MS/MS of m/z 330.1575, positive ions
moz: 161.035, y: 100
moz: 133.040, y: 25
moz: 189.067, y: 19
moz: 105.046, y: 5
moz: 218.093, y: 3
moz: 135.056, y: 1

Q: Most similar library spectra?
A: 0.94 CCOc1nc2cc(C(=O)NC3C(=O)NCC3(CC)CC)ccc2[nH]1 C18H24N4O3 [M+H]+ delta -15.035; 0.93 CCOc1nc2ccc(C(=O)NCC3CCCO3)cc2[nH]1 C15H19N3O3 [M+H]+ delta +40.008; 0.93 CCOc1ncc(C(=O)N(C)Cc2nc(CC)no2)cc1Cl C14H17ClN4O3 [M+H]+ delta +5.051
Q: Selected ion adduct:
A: [M+H]+
Q: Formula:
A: C16H19N5O3
Q: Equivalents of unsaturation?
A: 10
Q: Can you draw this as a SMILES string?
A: CCOc1nc2cc(C(=O)NC(C)(C)c3noc(C)n3)ccc2[nH]1
Q: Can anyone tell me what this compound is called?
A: 2-ethoxy-N-[2-(5-methyl-1,2,4-oxadiazol-3-yl)propan-2-yl]-1H-1,3-benzodiazole-5-carboxamide
Q: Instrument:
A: Bruker timsTOF Pro 2
Q: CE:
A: 40 eV
